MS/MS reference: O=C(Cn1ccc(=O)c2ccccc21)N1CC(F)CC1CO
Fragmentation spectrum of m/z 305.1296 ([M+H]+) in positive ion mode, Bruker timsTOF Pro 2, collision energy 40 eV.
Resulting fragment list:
82.065; 0.38 / 102.072; 1.00 / 130.066; 0.21 / 132.082; 0.69 / 146.060; 0.78 / 158.060; 0.57 / 159.068; 0.33 / 160.076; 0.19 / 186.055; 0.29 / 204.066; 0.13 / 305.130; 0.75
